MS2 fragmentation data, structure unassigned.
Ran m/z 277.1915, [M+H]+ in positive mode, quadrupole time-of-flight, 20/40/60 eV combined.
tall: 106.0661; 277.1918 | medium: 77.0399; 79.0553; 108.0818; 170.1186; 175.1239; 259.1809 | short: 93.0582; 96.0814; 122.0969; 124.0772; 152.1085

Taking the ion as [M+H]+, the neutral mass is 277.1915 - 1.0073 = 276.1842 Da.
Formula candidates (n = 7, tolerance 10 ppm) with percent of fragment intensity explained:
C9H24N8S -0.9 ppm, 44%
C16H24N2O2 +1.6 ppm, 100%
C13H25FN2O3 -2.5 ppm, 44%
C14H29O3P -4.4 ppm, 11%
C9H21FN8O +7.2 ppm, 66%
Top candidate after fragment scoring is C16H24N2O2 at +1.6 ppm with RDBE 6.
Main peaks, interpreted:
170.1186 C9H16NO2+, loss of C7H9N
108.0818 C7H10N+, loss of C9H15NO2
106.0661 C7H8N+, loss of C9H17NO2
79.0553 C6H7+, loss of C10H18N2O2
77.0399 C6H5+, loss of C10H20N2O2
Structural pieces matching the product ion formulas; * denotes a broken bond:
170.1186 *N1CCCC1C1COCCC1O
108.0818 *Cc1cncc(C)c1
106.0661 *Cc1cncc(C)c1
Hence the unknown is Cc1cncc(CN2CCCC2C2COCCC2O)c1, corresponding to C16H24N2O2.
